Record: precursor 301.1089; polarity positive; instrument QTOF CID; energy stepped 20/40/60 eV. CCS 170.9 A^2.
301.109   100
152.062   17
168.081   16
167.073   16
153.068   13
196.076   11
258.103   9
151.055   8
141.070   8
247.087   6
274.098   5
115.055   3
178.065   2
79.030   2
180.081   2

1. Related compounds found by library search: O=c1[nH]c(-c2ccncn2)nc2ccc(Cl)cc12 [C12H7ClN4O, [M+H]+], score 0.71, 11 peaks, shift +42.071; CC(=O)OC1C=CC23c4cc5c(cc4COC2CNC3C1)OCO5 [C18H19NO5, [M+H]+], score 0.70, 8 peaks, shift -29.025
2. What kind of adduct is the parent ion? [M+H]+
3. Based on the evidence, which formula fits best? C18H12N4O
4. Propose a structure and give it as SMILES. O=c1[nH]c(-c2ccncn2)nc2ccc(-c3ccccc3)cc12
